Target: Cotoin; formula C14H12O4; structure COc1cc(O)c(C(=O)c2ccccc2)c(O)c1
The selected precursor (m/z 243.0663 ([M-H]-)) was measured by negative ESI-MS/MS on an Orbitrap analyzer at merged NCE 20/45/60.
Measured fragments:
{"ms2": {"243.0652": [1.00, "C14H11O4-"], "228.0418": [0.04, "C13H8O4-"], "227.0340": [0.31, "C13H7O4-"], "200.0470": [0.10, "C12H8O3-"], "199.0391": [0.03, "C12H7O3-"], "165.0184": [0.23, "C8H5O4-"], "149.9950": [0.05, "C7H2O4-"], "145.0287": 0.10, "121.0288": [0.05, "C7H5O2-"], "97.0288": [0.09, "C5H5O2-"], "94.0053": [0.03, "C5H2O2-"], "91.0183": [0.04, "C6H3O-"], "89.0026": [0.07, "C6HO-"], "65.0027": 0.18}}
